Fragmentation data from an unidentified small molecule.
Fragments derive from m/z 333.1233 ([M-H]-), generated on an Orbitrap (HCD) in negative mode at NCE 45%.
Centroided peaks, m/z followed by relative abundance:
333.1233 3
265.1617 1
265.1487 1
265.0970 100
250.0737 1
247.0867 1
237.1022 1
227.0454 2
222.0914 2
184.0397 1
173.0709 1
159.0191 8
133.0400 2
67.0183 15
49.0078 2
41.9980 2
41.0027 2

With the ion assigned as [M-H]-, the free molecule has mass 333.1233 + 1.0073 = 334.1306.
5 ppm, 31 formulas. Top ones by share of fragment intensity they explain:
C14H19N6O2P -0.4 ppm, 97%
C15H19ClN6O -0.9 ppm, 99%
C13H23FN4OS2 +2.5 ppm, 98%
C20H18N2O3 -3.5 ppm, 99%
Candidate C20H18N2O3 preferred (-3.5 ppm, RDBE 13); candidates such as C15H19ClN6O achieve the same coverage only with more heteroatom kinds.
Peak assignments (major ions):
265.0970 C16H13N2O2-, loss of C4H4O
159.0191 C8H3N2O2-, loss of C12H14O
67.0183 C4H3O-, loss of C16H14N2O2
Final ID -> CCc1ccc(C(=O)Nc2cccc(NC(=O)c3ccco3)c2)cc1 | C20H18N2O3
